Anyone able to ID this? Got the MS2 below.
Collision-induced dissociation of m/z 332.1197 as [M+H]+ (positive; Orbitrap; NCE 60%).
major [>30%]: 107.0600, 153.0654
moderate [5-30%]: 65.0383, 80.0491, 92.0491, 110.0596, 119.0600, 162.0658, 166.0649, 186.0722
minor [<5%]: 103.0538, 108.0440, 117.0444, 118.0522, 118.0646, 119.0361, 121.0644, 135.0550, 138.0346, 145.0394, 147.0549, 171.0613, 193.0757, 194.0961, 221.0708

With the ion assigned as [M+H]+, the free molecule has mass 332.1197 - 1.0073 = 331.1124.
Entry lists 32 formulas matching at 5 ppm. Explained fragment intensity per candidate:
C13H22N3O3PS +1.4 ppm, 97%
C17H15F2N3O2 -2.4 ppm, 100%
C12H18FN5O3S +3.0 ppm, 95%
Selected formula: C17H15F2N3O2 (error -2.4 ppm, RDBE 11).
Observed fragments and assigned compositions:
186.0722 C9H10F2NO+, loss of C8H6N2O
162.0658 C8H8N3O+, loss of C9H8F2O
119.0600 C7H7N2+, loss of C10H9F2NO2
118.0646 C8H8N+, loss of C9H8F2N2O2
118.0522 C7H6N2+, loss of C10H10F2NO2
65.0383 C5H5+, loss of C12H11F2N3O2
Here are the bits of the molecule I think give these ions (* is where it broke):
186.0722 *NC(C)c1cccc(OC(F)F)c1
162.0658 *NC(=O)c1ccc2cncn2c1
119.0600 *c1ccc2cncn2c1
118.0646 *NC(C)c1cccc(*)c1
Correct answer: CC(NC(=O)c1ccc2cncn2c1)c1cccc(OC(F)F)c1 with formula C17H15F2N3O2
